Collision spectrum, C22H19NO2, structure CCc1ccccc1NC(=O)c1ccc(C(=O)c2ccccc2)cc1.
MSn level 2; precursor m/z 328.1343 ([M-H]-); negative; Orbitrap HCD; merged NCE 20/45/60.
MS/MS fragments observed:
30-100%:
328.134; 181.065
5-30%:
199.076; 146.060
0-5%:
310.123
